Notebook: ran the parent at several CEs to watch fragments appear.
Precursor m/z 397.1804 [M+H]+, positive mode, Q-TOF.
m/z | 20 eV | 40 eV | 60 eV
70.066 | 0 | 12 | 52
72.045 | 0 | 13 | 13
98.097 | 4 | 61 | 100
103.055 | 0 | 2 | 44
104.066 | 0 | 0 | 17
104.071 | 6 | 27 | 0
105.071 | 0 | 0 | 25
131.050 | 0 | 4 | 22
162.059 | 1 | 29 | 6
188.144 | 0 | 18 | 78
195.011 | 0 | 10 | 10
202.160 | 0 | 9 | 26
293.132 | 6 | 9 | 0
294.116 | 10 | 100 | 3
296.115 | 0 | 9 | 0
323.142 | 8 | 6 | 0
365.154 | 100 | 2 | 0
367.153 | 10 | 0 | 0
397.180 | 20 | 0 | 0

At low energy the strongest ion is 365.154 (C18H25N2O4S+), but at high energy 98.097 (C6H12N+) outgrows it.
{"fragments": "365.154 C18H25N2O4S+; 294.116 C15H20NO3S+; 195.011 C9H7O3S+; 162.059 C6H12NO2S+; 131.050 C9H7O+; 105.071 C8H9+; 104.071 C4H10NO2+; 103.055 C8H7+", "formula": "C19H28N2O5S", "smiles": "C(CNC(=O)CCc1ccc(S(=O)(=O)N2CCCCCC2)cc1)C(=O)OC"}
